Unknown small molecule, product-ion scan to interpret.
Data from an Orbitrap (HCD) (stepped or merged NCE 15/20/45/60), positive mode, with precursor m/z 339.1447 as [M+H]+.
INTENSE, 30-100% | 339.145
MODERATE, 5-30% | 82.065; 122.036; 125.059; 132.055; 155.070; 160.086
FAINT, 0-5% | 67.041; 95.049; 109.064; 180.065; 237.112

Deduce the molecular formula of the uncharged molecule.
C18H18N4O3
Substructure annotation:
amide; methoxy; benzene ring; imidazole
SMILES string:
COc1cc(NC(=O)c2ccc3nc(C4CC4)cn3n2)cc(OC)c1
